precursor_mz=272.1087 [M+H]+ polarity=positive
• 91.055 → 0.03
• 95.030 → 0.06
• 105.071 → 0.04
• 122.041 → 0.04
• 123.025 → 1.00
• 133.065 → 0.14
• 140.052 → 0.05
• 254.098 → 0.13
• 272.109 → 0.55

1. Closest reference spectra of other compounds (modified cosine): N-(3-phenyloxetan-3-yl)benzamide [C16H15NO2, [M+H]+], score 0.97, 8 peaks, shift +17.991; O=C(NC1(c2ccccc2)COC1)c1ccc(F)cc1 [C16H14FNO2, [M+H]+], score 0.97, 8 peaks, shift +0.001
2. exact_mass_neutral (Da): 271.1009
3. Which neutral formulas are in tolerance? C16H14FNO2 (+2.1 ppm), C6H12F3N7O2 (+3.6 ppm), C8H21N3O3S2 (-3.7 ppm), C11H17N3O3S (+8.7 ppm); 23 CHNOPSFCl formulas within 10 ppm
4. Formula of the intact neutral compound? C16H14FNO2
5. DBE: 10
6. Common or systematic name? 3-fluoro-N-(3-phenyloxetan-3-yl)benzamide
7. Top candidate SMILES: c1ccccc1C1(NC(=O)c2cccc(F)c2)COC1
8. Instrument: Bruker timsTOF Pro 2
9. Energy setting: 20 eV
